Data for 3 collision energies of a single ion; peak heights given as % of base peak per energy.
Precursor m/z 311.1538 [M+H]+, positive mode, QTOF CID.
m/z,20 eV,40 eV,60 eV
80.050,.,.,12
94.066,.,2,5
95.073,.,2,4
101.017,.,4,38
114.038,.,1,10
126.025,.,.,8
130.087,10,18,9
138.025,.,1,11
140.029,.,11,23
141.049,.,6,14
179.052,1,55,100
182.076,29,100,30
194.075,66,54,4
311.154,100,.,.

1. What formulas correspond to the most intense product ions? 194.075 C9H12N3S+; 182.076 C8H12N3S+; 140.029 C5H6N3S+; 130.087 C6H12NO2+; 80.050 C5H6N+
2. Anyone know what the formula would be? C14H22N4O2S
3. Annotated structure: Cc1nn2c(CN3CCOCC3CO)c(C(C)C)nc2s1
